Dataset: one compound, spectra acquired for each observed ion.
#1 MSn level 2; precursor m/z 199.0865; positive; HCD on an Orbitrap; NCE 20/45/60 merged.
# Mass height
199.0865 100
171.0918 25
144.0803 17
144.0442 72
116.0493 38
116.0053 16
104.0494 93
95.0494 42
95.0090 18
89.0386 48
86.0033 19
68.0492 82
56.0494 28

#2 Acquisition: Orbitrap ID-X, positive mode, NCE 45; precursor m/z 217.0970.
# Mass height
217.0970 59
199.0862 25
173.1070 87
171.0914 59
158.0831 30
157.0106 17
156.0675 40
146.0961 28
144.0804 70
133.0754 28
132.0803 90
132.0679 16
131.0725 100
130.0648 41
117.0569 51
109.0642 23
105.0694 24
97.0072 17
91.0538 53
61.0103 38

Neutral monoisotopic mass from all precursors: 216.0898 from 199.0865 as [M+H-H2O]+, 216.0897 from 217.0970 as [M+H]+.
1. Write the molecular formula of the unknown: C12H12N2O2
2. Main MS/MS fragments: from the [M+H-H2O]+ precursor, 171.0918 C11H11N2+
3. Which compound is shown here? 5-ethyl-2-phenyl-1H-imidazole-4-carboxylic acid
4. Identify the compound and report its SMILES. c1(-c2nc(C(=O)O)c(CC)[nH]2)ccccc1
